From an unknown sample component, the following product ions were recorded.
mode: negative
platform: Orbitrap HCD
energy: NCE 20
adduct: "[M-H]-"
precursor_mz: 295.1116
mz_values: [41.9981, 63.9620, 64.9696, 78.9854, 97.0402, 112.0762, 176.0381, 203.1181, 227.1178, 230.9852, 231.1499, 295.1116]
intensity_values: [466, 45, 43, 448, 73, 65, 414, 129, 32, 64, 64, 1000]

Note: [M-H]- assumed; M = 295.1116 + 1.0073 = 296.1189 Da.
At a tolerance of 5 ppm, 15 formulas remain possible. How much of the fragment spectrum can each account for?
C9H21ClN6OS +0.9 ppm, 40%
C8H21N6O2PS +1.5 ppm, 71%
C11H18F2N2O5 +1.7 ppm, 33%
C14H20N2O3S -2.0 ppm, 97%
C12H14F2N6O -2.8 ppm, 55%
Of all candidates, C14H20N2O3S explains the product ions best (-2.0 ppm, RDBE 6).
Candidate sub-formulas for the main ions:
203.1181 C12H15N2O-, loss of C2H4O2S
176.0381 C6H10NO3S-, loss of C8H9N
97.0402 C4H5N2O-, loss of C10H14O2S
78.9854 CH3O2S-, loss of C13H16N2O
41.9981 CNO-, loss of C13H19NO2S; cyanate
Candidate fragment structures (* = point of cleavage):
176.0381 *C1(C(N)=O)CCS(=O)(=O)CC1
Hit: 4-{[(3-methylphenyl)methyl]amino}-1,1-dioxo-1lambda6-thiane-4-carboxamide, C14H20N2O3S, Cc1cccc(CNC2(C(N)=O)CCS(=O)(=O)CC2)c1
